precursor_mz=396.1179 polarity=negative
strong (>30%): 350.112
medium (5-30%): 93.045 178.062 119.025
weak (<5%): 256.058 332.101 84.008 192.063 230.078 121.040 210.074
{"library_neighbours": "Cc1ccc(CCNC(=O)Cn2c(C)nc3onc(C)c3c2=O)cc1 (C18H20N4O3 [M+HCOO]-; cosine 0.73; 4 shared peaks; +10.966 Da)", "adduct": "[M+HCOO]-", "candidate_formulas": "C17H16F3N3O2 (+0.7 ppm), C15H21N5OS2 (+2.7 ppm), C15H21F3NO3P (-4.0 ppm), C10H21F3N3O5P (+7.4 ppm), C15H15F6N3 (+7.6 ppm); 76 CHNOPSFCl formulas within 10 ppm", "formula": "C17H16F3N3O2", "fragments": "350.112 C17H15F3N3O2-; 178.062 C8H8N3O2-; 119.025 C6H3N2O-; 93.045 C5H5N2-", "rdbe": "10", "groups": "amide, alcohol, benzene ring, pyrrolidine, pyrimidine, trifluoromethyl", "name": "1-{4-hydroxy-2-[3-(trifluoromethyl)phenyl]pyrrolidin-1-yl}-2-(pyrimidin-5-yl)ethan-1-one", "smiles": "O=C(Cc1cncnc1)N1CC(O)CC1c1cccc(C(F)(F)F)c1", "instrument": "Bruker timsTOF Pro 2", "collision_energy": "20/40/60 eV combined", "ccs": "199.0"}
